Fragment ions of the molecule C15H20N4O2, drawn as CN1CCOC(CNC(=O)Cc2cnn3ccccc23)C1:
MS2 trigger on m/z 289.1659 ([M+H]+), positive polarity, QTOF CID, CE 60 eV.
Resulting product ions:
dominant, over 30%: 104.0499, 131.0608 [C8H7N2+]
intermediate, 5 to 30%: 78.0342 [C5H4N+]
minor, up to 5%: 77.0387, 114.0918 [C6H12NO+]
CCS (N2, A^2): 166.9
